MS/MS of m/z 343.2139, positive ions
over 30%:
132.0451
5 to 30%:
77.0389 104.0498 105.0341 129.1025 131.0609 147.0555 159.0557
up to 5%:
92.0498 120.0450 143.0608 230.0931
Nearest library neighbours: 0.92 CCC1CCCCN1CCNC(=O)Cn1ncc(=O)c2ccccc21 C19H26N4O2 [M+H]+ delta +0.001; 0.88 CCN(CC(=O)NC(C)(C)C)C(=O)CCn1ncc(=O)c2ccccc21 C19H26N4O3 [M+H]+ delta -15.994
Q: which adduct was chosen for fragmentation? [M+H]+
Neutral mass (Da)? 342.2056
MolecularFormula: C19H26N4O2
What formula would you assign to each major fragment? 159.0557 C9H7N2O+; 147.0555 C8H7N2O+; 131.0609 C8H7N2+; 129.1025 C6H13N2O+; 105.0341 C7H5O+; 104.0498 C7H6N+; 77.0389 C6H5+
Degree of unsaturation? 9
Groups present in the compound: amide, tertiary amine, benzene ring
Inferred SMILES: CN(C)CCN(C(=O)Cn1ncc(=O)c2ccccc21)C1CCCC1
What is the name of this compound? N-cyclopentyl-N-[2-(dimethylamino)ethyl]-2-(4-oxo-1,4-dihydrocinnolin-1-yl)acetamide
Which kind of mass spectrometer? Bruker timsTOF Pro 2
Energy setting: 60 eV
Collision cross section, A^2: 183.1
